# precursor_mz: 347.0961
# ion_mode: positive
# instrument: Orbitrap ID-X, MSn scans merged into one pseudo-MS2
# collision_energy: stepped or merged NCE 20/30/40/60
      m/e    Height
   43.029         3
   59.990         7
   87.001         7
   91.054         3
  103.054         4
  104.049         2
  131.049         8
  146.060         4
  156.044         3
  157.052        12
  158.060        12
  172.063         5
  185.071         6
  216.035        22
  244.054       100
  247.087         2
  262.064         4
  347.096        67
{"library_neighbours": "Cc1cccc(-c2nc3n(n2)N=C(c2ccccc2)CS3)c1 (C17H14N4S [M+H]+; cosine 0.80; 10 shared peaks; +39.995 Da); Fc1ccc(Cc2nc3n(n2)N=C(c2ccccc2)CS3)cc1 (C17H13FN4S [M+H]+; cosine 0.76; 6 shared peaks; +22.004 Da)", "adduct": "[M+H]+", "neutral_mass": "346.0888", "candidate_formulas": "C19H14N4OS (0.0 ppm), C13H19ClF4N2S (-1.6 ppm), C12H20F2O7S (-2.8 ppm), C14H18O10 (-3.4 ppm), C11H18F3N2O5P (-5.0 ppm); 52 CHNOPSFCl formulas within 5 ppm", "formula": "C19H14N4OS", "fragments": "244.054 C12H10N3OS+; 131.049 C9H7O+; 103.054 C8H7+", "smiles": "c1cccc(C2=Nn3c(nnc3-c3oc4ccccc4c3C)SC2)c1"}
